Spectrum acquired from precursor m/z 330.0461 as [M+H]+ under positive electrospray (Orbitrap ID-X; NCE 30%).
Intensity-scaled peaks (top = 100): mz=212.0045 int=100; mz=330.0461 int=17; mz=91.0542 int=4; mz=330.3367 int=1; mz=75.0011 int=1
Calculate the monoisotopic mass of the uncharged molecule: 329.0390
Which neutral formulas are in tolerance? C16H12ClN3OS (-0.4 ppm), C15H14Cl2FNO2 (+0.8 ppm), C7H14F3NO8S (-1.2 ppm), C12H10F2N3O4P (+3.4 ppm), C9H9ClFN9S (+4.3 ppm); 41 CHNOPSFCl formulas within 5 ppm
So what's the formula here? C16H12ClN3OS
Top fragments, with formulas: 212.0045 C8H7ClN3S+; 91.0542 C7H7+
Class-specific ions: 91.0542 = benzyl/tropylium
Contained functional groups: amide, benzene ring, aryl chloride
Report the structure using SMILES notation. O=C(Cc1ccccc1)Nc1nnc(-c2ccccc2Cl)s1
